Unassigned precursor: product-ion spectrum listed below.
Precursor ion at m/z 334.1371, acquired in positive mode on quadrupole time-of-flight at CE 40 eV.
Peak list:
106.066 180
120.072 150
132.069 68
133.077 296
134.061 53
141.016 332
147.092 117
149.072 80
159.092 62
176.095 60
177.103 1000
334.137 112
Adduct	[M+H]+
Precursor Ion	C17H18F2N3O2+
Fragments	176.095 C10H12N2O+; 141.016 C7H3F2O+; 134.061 C8H8NO+
Formula	C17H17F2N3O2
Smiles	O=C(NCc1cccc(N2CCOCC2)n1)c1cc(F)ccc1F
